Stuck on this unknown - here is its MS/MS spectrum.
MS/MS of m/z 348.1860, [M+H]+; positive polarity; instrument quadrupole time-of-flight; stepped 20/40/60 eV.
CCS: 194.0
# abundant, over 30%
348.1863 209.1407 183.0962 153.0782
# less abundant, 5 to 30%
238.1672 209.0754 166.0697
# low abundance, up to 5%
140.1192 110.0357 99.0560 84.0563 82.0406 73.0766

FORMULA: C17H25N5OS
SMILES: CC(C)(C)n1cc(NC(=O)NCCN2CCc3sccc3C2)cn1
NAME: 3-(1-tert-butyl-1H-pyrazol-4-yl)-1-(2-{4H,5H,6H,7H-thieno[3,2-c]pyridin-5-yl}ethyl)urea
